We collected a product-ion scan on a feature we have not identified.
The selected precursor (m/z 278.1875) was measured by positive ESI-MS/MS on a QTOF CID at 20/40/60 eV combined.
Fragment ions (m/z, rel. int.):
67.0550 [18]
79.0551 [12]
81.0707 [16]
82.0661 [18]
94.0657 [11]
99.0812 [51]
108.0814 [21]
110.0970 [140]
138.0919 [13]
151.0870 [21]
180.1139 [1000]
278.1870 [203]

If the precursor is [M+H]+, then M = 278.1875 - 1.0073 = 277.1802 Da.
Entry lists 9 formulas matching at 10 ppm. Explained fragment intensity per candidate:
C13H28NO3P -1.6 ppm, 94%
C15H23N3O2 +4.3 ppm, 100%
C8H20FN9O +9.9 ppm, 98%
Tied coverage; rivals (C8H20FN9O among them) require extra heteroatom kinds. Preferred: C15H23N3O2, +4.3 ppm, RDBE 6.
Subformula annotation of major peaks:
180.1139 C9H14N3O+, loss of C6H10O
110.0970 C7H12N+, loss of C8H12N2O2
99.0812 C6H11O+, loss of C9H13N3O
Bond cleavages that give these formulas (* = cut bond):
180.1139 *c1noc(C23CCCN(CC2)C3)n1
110.0970 *C12CCCN(CC1)C2
99.0812 *C1(OC)CCCC1
Record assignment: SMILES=C12(c3nc(C4(OC)CCCC4)no3)CCCN(CC1)C2; formula=C15H23N3O2
Closely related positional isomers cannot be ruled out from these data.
